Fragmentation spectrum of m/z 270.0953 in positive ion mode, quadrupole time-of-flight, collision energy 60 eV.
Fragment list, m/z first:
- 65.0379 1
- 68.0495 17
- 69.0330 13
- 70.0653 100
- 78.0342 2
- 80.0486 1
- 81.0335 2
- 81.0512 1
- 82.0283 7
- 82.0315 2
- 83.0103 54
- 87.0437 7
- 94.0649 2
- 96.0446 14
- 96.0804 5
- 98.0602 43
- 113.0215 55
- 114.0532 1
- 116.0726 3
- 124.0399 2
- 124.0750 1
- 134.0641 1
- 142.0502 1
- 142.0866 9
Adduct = [M+H]+
Neutral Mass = 269.0875
Fragments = 113.0215 C3H4F3O+; 98.0602 C5H8NO+; 83.0103 C2H2F3+; 70.0653 C4H8N+; 68.0495 C4H6N+
Diagnostic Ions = 70.0653 = pyrrolinium (proline/pyrrolidine immonium)
Formula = C10H14F3NO4
Groups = carboxylic acid, amide, pyrrolidine, trifluoromethyl
Name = 1-[3-(2,2,2-trifluoroethoxy)propanoyl]pyrrolidine-3-carboxylic acid
Smiles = O=C(O)C1CCN(C(=O)CCOCC(F)(F)F)C1
